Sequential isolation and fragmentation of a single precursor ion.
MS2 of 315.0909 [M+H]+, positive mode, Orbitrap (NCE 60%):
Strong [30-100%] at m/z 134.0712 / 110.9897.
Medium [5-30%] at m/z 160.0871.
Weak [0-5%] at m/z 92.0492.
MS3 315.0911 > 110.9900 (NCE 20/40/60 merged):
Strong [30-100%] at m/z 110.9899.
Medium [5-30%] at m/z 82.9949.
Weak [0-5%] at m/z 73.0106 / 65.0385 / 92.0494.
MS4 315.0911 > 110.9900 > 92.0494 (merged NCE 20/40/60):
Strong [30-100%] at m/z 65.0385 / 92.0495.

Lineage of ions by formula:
C15H15N4O2S+ -(C10H12N4O)-> C5H3OS+
Q: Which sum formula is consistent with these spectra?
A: C15H14N4O2S
Q: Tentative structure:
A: CC(NC(=O)c1ccsc1)C(=O)Nc1nc2ccccc2[nH]1
Q: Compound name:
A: N-(1H-1,3-BENZODIAZOL-2-YL)-2-[(THIOPHEN-3-YL)FORMAMIDO]PROPANAMIDE
